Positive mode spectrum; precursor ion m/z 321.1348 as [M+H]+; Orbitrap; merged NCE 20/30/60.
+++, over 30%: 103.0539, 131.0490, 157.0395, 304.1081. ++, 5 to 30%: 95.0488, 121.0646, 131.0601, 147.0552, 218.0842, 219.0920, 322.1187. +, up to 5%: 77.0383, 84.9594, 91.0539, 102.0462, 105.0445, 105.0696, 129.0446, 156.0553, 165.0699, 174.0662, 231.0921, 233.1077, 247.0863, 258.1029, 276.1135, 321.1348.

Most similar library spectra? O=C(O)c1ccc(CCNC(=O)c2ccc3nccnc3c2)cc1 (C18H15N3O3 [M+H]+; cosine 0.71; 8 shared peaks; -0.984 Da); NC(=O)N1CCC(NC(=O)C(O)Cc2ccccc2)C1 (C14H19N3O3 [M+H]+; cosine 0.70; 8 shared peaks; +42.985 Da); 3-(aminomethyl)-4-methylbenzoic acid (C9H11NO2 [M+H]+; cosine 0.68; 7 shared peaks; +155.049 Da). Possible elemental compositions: C18H16N4O2 (+0.6 ppm), C14H21FO7 (+1.2 ppm), C7H19ClF2N8O2 (-3.8 ppm); 26 CHNOPSFCl formulas within 5 ppm. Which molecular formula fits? C18H16N4O2. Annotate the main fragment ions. 304.1081 C18H14N3O2+; 157.0395 C9H5N2O+; 131.0601 C8H7N2+; 131.0490 C9H7O+; 121.0646 C8H9O+; 103.0539 C8H7+. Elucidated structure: NC(=O)c1cccc(CCNC(=O)c2ccc3nccnc3c2)c1. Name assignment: N-[2-(3-carbamoylphenyl)ethyl]quinoxaline-6-carboxamide.
